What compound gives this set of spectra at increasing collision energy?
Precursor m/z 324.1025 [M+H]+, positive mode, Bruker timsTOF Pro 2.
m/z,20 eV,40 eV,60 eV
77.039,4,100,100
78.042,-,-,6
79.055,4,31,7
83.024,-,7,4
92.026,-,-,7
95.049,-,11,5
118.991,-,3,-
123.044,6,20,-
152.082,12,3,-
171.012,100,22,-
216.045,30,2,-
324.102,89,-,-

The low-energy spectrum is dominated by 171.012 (C7H7O3S+), the high-energy spectrum by 77.039 (C6H5+).
FRAGMENTS: 216.045 C7H10N3O3S+, 171.012 C7H7O3S+, 152.082 C7H10N3O+, 95.049 C6H7O+, 79.055 C6H7+, 77.039 C6H5+
FORMULA: C14H17N3O4S
SMILES: COc1ccccc1S(=O)(=O)N1CCC(c2nc(C)no2)C1
